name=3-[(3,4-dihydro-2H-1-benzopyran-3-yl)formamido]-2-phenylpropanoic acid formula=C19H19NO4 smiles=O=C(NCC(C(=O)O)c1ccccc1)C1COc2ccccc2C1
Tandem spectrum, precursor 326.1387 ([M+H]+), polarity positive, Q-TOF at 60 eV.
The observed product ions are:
77.0390:23[C6H5+] 79.0547:18[C6H7+] 91.0548:6[C7H7+] 103.0547:62[C8H7+] 105.0701:100[C8H9+] 115.0549:4[C9H7+] 120.0815:21[C8H10N+] 133.0655:26[C9H9O+]
Ion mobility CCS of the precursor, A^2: 170.4
